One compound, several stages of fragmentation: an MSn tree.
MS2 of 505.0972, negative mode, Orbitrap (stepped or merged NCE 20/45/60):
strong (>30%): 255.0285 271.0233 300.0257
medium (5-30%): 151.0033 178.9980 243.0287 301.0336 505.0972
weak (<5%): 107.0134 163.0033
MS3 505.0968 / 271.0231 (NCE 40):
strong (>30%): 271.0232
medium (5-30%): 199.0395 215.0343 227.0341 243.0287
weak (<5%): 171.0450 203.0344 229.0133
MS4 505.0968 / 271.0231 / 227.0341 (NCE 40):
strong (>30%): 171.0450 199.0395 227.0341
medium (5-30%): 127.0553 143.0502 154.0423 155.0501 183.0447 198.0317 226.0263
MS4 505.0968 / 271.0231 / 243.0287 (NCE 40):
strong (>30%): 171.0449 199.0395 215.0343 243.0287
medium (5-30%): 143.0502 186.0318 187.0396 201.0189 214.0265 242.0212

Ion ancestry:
C23H21O13-, minus C9H14O7 gives C14H7O6-, minus CO2 gives C13H7O4-
C23H21O13-, minus C9H14O7 gives C14H7O6-, minus CO gives C13H7O5-
How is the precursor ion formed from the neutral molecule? [M-H]-. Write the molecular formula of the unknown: C23H22O13. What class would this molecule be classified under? Phenylpropanoids and polyketides > Flavonoids > Flavonoid glycosides. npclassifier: Shikimates and Phenylpropanoids > Flavonoids > Flavonols. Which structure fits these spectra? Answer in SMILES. CC(=O)OCC1OC(Oc2c(-c3ccc(O)c(O)c3)oc3cc(O)cc(O)c3c2=O)C(O)C(O)C1O. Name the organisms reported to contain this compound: Morus alba, Consolida oliveriana and 3 more.
